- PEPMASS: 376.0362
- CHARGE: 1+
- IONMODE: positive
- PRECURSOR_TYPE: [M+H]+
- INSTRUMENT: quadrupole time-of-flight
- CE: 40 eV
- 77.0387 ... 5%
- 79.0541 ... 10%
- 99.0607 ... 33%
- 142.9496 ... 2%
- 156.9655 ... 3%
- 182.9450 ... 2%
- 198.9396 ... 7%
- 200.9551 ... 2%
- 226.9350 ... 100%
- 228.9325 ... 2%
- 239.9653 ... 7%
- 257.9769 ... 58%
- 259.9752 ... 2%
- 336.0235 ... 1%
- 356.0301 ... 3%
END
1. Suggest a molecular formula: C15H16BrF2NO3
2. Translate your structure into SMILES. CN(C(=O)c1cc(Br)cc(C(=O)O)c1)C1CCC(F)(F)CC1
